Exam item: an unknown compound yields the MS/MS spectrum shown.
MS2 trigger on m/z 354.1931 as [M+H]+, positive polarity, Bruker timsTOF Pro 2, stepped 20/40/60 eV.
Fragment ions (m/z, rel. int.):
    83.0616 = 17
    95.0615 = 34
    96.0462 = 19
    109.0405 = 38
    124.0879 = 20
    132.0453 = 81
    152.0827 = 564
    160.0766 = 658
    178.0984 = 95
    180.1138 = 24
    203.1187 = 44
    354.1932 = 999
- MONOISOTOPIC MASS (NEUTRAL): 353.1852
- The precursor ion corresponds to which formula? C19H24N5O2+
- Dominant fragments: 203.1187 C12H15N2O+, 178.0984 C9H12N3O+, 160.0766 C10H10NO+, 152.0827 C7H10N3O+, 132.0453 C8H6NO+, 109.0405 C5H5N2O+, 95.0615 C5H7N2+
- Assign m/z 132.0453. C8H6NO+
- Product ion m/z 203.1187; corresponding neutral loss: C7H9N3O
- Give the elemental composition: C19H23N5O2
- RDB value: 11
- Contained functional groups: methoxy, tertiary amine, aniline nitrogen, benzene ring, piperazine, pyrimidine
- Top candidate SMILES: COc1ccnc(N2CCN(CCCc3nc4ccccc4o3)CC2)n1
